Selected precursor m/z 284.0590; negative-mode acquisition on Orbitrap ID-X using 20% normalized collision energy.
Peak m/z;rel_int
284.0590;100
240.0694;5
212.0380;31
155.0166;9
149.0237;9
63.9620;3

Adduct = [M-H]-
Precursor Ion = C12H14NO5S-
Formula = C12H15NO5S
Groups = carboxylic acid; alcohol; sulfonamide; benzene ring; pyrrolidine
Smiles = O=C(O)c1cccc(CS(=O)(=O)N2CCC(O)C2)c1
